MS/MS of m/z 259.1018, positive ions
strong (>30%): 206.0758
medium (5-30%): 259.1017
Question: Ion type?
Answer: [M+H]+
Question: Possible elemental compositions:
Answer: C8H18O9 (-2.2 ppm), C13H14N4S (+2.3 ppm), C9H14N4O5 (-7.3 ppm), C8H20FN2O2PS (-8.5 ppm); 24 CHNOPSFCl formulas within 10 ppm
Question: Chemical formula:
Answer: C13H14N4S
Question: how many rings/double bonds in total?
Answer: 9
Question: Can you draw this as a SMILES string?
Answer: n1(C)c(SCCC#N)nnc1-c1ccc(C)cc1
Question: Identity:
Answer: 3-{[4-methyl-5-(4-methylphenyl)-4H-1,2,4-triazol-3-yl]sulfanyl}propanenitrile
Question: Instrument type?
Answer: Bruker timsTOF Pro 2
Question: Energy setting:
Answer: 20 eV
Question: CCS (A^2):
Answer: 157.6
